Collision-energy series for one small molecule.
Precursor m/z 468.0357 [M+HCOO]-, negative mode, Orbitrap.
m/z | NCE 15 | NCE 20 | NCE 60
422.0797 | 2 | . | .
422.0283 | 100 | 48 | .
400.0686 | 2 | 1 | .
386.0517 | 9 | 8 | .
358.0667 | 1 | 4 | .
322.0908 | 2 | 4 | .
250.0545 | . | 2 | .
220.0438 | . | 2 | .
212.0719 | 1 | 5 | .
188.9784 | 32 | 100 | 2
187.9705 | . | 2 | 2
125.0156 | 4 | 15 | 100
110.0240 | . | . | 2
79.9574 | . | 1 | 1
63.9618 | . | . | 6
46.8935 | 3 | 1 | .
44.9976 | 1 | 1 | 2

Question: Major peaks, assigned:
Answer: 422.0283 C19H17ClNO4S2-, 188.9784 C7H6ClO2S-
Question: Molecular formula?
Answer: C19H18ClNO4S2
Question: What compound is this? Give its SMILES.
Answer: O=C(NCCc1cccs1)c1ccc(CS(=O)(=O)Cc2ccccc2Cl)o1
